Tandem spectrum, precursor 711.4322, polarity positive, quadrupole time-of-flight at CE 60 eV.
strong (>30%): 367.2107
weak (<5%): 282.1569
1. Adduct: [2M+Na]+
2. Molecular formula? C19H28N4O2
3. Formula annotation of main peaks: 367.2107 C19H28N4NaO2+
4. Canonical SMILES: Cn1nc(CNC(=O)C2CCCCC2N2CCCC2=O)cc1C1CC1
